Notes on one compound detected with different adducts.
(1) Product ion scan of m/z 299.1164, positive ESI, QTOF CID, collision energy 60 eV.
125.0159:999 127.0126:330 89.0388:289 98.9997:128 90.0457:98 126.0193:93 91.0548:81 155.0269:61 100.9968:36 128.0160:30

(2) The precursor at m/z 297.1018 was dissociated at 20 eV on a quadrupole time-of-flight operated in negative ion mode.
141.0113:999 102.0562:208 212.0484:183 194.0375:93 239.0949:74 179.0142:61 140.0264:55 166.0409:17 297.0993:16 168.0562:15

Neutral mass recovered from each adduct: 298.1091 from 299.1164 as [M+H]+, 298.1091 from 297.1018 as [M-H]-.
Question: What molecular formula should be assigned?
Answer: C14H19ClN2O3
Question: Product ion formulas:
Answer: from the [M-H]- precursor, 239.0949 C12H16ClN2O-, 212.0484 C10H11ClNO2-, 194.0375 C10H9ClNO-, 141.0113 C7H6ClO-, 102.0562 C4H8NO2-
Question: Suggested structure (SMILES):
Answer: CCNC(=O)C(C)NC(=O)COc1ccc(Cl)cc1C
